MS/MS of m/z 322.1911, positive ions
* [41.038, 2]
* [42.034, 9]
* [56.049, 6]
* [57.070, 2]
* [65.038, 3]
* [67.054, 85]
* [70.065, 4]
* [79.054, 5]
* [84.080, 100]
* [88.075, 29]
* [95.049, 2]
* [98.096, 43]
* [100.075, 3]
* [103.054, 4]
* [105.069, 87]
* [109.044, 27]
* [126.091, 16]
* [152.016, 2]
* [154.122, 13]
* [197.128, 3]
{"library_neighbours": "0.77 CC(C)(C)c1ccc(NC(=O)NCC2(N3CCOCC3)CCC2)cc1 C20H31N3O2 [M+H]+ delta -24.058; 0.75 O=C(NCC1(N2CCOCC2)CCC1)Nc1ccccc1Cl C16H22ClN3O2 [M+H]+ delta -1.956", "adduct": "[M+H]+", "candidate_formulas": "C12H25ClFN7 (-1.8 ppm), C15H23F4N3 (+3.2 ppm), C13H20FN9 (+3.9 ppm), C17H24FN3O2 (-4.5 ppm); 8 CHNOPSFCl formulas within 5 ppm", "formula": "C17H24FN3O2", "rdbe": "7", "smiles": "O=C(NCc1ccc(F)cc1)NCC1(N2CCOCC2)CCC1", "instrument": "Orbitrap ID-X", "collision_energy": "NCE 60%"}
